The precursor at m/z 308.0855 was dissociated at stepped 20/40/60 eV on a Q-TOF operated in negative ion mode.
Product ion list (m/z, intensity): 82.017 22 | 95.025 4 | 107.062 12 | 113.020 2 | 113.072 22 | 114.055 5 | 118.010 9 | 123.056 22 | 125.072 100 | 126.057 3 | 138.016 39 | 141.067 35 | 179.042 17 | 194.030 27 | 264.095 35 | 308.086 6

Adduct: [M-H]-
Formula: C14H13F2N3O3
Smiles: O=C(O)C1CCCN1Cc1nc(-c2ccc(F)c(F)c2)no1
Name: (2R)-1-{[3-(3,4-difluorophenyl)-1,2,4-oxadiazol-5-yl]methyl}pyrrolidine-2-carboxylic acid
